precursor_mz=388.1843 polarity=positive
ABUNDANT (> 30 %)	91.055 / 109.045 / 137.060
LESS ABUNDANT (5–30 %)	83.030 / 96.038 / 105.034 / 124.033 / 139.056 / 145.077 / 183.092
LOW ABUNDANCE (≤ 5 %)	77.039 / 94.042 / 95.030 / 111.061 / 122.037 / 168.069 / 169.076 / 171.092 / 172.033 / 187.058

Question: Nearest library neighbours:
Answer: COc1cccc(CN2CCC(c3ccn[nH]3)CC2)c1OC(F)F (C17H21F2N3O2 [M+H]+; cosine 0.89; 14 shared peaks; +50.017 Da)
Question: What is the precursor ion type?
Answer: [M+H]+
Question: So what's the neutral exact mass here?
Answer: 387.1758
Question: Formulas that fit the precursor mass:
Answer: C18H24F3N3O3 (+0.1 ppm), C21H23F2N3O2 (+3.1 ppm), C17H29ClF3NO3 (-4.6 ppm), C16H32ClFNO4P (+7.4 ppm); 80 CHNOPSFCl formulas within 10 ppm
Question: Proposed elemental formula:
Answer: C21H23F2N3O2
Question: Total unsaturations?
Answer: 11
Question: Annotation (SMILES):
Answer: c1cc(CN2CCC(c3c[nH]c4ncccc34)CC2)c(OC(F)F)c(OC)c1
Question: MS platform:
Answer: Bruker timsTOF Pro 2
Question: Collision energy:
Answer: 60 eV
Question: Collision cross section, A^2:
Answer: 192.4
